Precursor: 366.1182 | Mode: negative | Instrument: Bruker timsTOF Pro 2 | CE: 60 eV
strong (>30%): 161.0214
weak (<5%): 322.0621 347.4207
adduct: [M-H]-
formula: C16H16F3N5O2
smiles: Cc1cc(NCC(O)COc2cccc(C(F)(F)F)c2)n2ncnc2n1
name: 1-({5-methyl-[1,2,4]triazolo[1,5-a]pyrimidin-7-yl}amino)-3-[3-(trifluoromethyl)phenoxy]propan-2-ol
